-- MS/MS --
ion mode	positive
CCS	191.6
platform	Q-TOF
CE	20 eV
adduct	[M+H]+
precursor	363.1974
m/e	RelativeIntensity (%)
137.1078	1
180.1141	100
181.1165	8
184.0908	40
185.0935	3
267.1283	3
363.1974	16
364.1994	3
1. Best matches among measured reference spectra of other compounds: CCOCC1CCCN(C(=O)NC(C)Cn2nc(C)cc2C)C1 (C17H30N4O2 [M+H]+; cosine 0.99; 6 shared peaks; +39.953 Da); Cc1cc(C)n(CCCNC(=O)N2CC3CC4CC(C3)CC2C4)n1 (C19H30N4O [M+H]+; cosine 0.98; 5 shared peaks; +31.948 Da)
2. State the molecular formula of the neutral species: C17H26N6OS
3. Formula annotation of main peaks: 267.1283 C12H19N4OS+, 184.0908 C8H14N3S+, 180.1141 C9H14N3O+
4. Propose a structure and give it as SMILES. Cc1csc(N2CCN(C(=O)NCCCn3nc(C)cc3C)CC2)n1
